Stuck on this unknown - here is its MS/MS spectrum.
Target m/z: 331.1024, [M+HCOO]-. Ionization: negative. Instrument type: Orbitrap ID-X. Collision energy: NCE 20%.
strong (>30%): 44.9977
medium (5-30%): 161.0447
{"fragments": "44.9977 CHO2-", "formula": "C13H18O7", "rdbe": "5", "class": "Organic oxygen compounds / Organooxygen compounds", "np_class": "Shikimates and Phenylpropanoids; Phenylpropanoids (C6-C3)", "groups": "alcohol, methoxy, glycoside, benzene ring", "smiles": "COc1ccc(OC2OC(CO)C(O)C(O)C2O)cc1", "name": "Methylarbutin", "reported_from": "Arctostaphylos uva-ursi"}
